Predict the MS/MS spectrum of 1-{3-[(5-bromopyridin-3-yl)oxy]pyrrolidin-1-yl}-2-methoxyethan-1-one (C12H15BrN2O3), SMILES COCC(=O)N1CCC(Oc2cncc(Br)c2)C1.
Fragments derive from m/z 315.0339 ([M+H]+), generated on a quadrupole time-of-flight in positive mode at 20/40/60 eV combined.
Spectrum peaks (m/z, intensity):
mz | INTENSITY
--- | ---
173.9566 | 999
173.9641 | 173
190.0400 | 26
236.0200 | 24
256.0164 | 202
315.0377 | 593
